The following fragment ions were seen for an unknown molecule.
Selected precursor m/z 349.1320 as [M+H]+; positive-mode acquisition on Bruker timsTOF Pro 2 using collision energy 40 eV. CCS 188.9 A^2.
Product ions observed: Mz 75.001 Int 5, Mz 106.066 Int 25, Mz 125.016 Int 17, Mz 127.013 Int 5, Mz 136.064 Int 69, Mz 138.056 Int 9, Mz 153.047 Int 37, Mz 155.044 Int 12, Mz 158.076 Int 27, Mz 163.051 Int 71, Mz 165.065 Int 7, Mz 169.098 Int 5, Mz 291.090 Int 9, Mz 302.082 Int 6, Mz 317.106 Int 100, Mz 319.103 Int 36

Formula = C18H21ClN2O3
Smiles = c1cc(=O)n(CCOC)cc1NC(=O)C(C)(C)c1cccc(Cl)c1
Name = 2-(3-chlorophenyl)-N-[1-(2-methoxyethyl)-6-oxo-1,6-dihydropyridin-3-yl]-2-methylpropanamide
